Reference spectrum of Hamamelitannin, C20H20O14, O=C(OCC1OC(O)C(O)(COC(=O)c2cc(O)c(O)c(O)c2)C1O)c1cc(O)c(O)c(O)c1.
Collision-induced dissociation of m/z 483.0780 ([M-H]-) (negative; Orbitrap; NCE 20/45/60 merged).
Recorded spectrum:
107.013/4 [C6H3O2-]|125.024/49 [C6H5O3-]|169.013/100 [C7H5O5-]|241.035/15 [C10H9O7-]|313.056/3 [C13H13O9-]|483.078/15 [C20H19O14-].
